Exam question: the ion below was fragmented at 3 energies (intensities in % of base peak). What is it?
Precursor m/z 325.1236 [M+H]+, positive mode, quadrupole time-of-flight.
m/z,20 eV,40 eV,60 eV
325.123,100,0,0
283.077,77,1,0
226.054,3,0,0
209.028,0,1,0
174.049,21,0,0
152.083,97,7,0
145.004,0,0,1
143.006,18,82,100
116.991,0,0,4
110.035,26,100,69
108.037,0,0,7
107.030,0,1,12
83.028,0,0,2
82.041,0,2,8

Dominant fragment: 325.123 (C15H19ClFN4O+) at low energy, 143.006 (C7H5ClF+) at high energy.
{"fragments": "283.077 C12H13ClFN4O+, 174.049 C8H10ClFN+, 152.083 C7H10N3O+, 143.006 C7H5ClF+, 110.035 C4H4N3O+, 107.030 C7H4F+", "formula": "C15H18ClFN4O", "smiles": "CC(C)n1cc(NC(=O)N(C)Cc2ccc(Cl)c(F)c2)cn1"}
